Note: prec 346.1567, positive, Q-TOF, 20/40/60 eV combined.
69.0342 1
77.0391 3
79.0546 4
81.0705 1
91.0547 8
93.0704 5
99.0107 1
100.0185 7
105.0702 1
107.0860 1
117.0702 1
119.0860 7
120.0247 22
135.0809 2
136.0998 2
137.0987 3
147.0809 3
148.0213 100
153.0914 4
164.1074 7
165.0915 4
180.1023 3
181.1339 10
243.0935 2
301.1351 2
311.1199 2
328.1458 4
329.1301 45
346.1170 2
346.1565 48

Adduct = [M+H]+
Formula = C18H20FN3O3
Smiles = N#Cc1cc(C(=O)N2CCC(C3OCCC3C(N)=O)CC2)ccc1F
Name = (2R,3S)-2-[1-(3-cyano-4-fluorobenzoyl)piperidin-4-yl]oxolane-3-carboxamide
